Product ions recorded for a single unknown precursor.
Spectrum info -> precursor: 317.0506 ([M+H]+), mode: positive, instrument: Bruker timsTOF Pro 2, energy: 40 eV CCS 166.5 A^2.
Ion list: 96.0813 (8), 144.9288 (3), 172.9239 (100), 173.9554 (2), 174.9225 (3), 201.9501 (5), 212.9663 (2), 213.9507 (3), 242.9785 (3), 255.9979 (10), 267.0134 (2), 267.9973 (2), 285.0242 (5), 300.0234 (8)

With [M+H]+ as the ion type, we get M = 317.0506 - 1.0073 = 316.0433.
The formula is C12H17BrN2O3 (+3.4 ppm, RDBE 5).
Which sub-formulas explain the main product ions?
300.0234 C12H15BrNO3+, loss of ammonia (H3N)
285.0242 C11H14BrN2O2+, loss of methanol (CH4O)
255.9979 C10H11BrNO2+, loss of C2H7NO
172.9239 C5H2BrO2+, loss of C7H16N2O
96.0813 C6H10N+, loss of C6H8BrNO3
Assign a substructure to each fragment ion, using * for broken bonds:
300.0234 *CC1CC(OC)CCN1C(=O)c1coc(Br)c1
285.0242 *C1CCN(C(=O)c2coc(Br)c2)C(CN)C1
255.9979 *C1CCN(C(=O)c2coc(Br)c2)C(*)C1
172.9239 *C(=O)c1coc(Br)c1
Matched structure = 1-[1-(5-bromofuran-3-carbonyl)-4-methoxypiperidin-2-yl]methanamine, C12H17BrN2O3, COC1CCN(C(=O)c2coc(Br)c2)C(CN)C1
